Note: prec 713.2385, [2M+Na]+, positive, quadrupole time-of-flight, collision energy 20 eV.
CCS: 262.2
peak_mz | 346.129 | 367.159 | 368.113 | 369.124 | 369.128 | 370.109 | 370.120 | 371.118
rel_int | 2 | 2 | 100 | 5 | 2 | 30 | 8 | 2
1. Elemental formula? C18H20ClN3O2
2. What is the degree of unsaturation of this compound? 10
